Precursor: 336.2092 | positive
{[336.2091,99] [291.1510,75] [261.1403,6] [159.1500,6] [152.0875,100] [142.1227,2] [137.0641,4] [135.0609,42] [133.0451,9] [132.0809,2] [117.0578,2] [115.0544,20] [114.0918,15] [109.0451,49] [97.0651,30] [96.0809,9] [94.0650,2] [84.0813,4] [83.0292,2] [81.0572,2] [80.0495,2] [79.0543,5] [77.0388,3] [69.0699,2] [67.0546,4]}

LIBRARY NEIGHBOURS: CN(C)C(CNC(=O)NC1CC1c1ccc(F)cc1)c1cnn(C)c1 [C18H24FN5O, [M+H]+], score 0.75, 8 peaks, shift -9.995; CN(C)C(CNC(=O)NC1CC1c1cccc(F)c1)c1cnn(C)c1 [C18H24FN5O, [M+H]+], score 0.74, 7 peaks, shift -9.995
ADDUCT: [M+H]+
CANDIDATE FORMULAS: C16H31FNO3P (-1.9 ppm), C18H26FN3O2 (+3.0 ppm), C13H27ClFN7 (+5.6 ppm), C11H23F2N9O (+7.6 ppm), C13H24F3N7 (-7.8 ppm); 21 CHNOPSFCl formulas within 10 ppm
FORMULA: C18H26FN3O2
DIAGNOSTIC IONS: 109.0451 = fluorobenzyl
GROUPS: tertiary amine; urea; benzene ring; aryl fluoride
SMILES: CN(C)C1(CNC(=O)NC2CC2c2cccc(F)c2)CCOCC1
INSTRUMENT: Bruker timsTOF Pro 2
COLLISION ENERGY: stepped 20/40/60 eV
CCS: 179.3
